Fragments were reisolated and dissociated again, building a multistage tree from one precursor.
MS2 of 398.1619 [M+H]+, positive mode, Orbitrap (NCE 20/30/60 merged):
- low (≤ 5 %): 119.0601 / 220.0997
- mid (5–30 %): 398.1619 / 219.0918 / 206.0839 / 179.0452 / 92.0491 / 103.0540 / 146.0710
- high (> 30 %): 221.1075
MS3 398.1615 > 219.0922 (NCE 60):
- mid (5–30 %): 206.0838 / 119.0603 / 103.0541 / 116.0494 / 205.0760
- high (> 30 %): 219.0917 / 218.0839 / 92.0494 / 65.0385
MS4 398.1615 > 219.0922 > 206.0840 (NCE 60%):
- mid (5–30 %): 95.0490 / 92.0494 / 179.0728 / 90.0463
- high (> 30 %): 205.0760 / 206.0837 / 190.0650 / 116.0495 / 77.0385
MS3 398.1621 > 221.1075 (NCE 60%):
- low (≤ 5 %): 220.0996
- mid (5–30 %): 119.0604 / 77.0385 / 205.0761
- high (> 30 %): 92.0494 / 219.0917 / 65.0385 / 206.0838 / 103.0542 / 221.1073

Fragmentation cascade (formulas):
C23H20N5O2+ -(C8H9N3O2)-> C15H11N2+ -(CH)-> C14H10N2+
C23H20N5O2+ -(C8H7N3O2)-> C15H13N2+
Q: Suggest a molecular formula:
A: C23H19N5O2
Q: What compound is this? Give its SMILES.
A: O=C(NC(Cc1ccccc1)c1nc2ccccc2[nH]1)c1cc(-c2ccco2)[nH]n1
